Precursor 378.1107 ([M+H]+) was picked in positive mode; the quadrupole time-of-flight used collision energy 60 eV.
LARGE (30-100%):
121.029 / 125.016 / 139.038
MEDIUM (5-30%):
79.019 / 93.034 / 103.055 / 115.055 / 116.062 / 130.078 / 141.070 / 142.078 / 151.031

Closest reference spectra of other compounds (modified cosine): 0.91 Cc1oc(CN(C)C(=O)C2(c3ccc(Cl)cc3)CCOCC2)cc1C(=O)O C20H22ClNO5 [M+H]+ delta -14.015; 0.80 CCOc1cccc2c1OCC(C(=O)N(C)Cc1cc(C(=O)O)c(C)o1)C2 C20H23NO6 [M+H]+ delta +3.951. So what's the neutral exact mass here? 377.1030. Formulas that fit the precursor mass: C19H20ClNO5 (+1.1 ppm), C12H14F3N7O4 (-6.7 ppm), C14H17F6NO4 (-7.3 ppm), C15H16FN7O2S (-9.5 ppm); 123 CHNOPSFCl formulas within 10 ppm. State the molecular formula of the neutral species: C19H20ClNO5. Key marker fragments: 125.016 = chlorobenzyl. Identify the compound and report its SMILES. Cc1oc(CNC(=O)C2(c3ccccc3Cl)CCOCC2)cc1C(=O)O.
